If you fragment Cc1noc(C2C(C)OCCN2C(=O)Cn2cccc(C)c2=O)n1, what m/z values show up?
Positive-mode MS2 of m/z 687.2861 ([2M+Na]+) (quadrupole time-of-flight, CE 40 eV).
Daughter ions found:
158.1319 [3]
187.0506 [10] "C10H7N2O2+"
355.1378 [100] "C16H20N4NaO4+"
Collision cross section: 243.1
